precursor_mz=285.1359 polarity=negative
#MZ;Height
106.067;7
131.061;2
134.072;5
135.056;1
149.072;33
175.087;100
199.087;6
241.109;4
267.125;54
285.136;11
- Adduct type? [M-H]-
- Formula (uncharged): C15H18N4O2
- Which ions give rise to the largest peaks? 267.125 C15H15N4O-, 199.087 C12H11N2O-, 175.087 C10H11N2O-, 149.072 C8H9N2O-, 106.067 C7H8N-
- Name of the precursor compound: 3-cyclopropyl-N-[(1S,2R,3R)-3-hydroxy-2-(1H-pyrazol-1-yl)cyclobutyl]-1H-pyrrole-2-carboxamide
- Give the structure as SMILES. O=C(NC1CC(O)C1n1cccn1)c1[nH]ccc1C1CC1
- MS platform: Bruker timsTOF Pro 2
- CE: 20 eV
- Collision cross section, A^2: 169.9
